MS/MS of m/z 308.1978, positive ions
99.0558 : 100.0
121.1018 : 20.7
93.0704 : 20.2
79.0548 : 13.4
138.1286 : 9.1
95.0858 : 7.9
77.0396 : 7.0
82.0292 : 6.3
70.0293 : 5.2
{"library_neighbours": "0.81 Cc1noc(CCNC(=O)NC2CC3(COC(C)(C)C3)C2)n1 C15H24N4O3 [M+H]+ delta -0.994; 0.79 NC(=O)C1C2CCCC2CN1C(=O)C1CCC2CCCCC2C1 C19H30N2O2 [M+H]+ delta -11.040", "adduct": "[M+H]+", "candidate_formulas": "C15H30ClNO3 (-2.9 ppm), C16H25N3O3 (+3.0 ppm), C14H27F2N3S (+3.7 ppm); 14 CHNOPSFCl formulas within 10 ppm", "formula": "C16H25N3O3", "precursor_ion": "C16H26N3O3+", "fragments": "138.1286 C9H16N+, 121.1018 C9H13+, 99.0558 C4H7N2O+, 93.0704 C7H9+, 79.0548 C6H7+", "smiles": "CCOC1CC(NC(=O)NCc2ccon2)C12CCCCC2", "instrument": "Bruker timsTOF Pro 2", "collision_energy": "40 eV", "ccs": "168.7"}
